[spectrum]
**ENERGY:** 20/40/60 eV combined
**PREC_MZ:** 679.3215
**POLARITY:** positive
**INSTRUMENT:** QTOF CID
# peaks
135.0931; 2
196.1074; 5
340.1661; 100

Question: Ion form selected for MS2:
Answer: [2M+H]+
Question: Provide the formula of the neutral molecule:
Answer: C19H21N3O3
Question: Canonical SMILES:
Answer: Cn1cncc1C1CN(C(=O)C2CCc3ccccc32)CC1C(=O)O
Question: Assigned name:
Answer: (3RS,4RS)-1-[(1R)-2,3-dihydro-1H-indene-1-carbonyl]-4-(1-methyl-1H-imidazol-5-yl)pyrrolidine-3-carboxylic acid
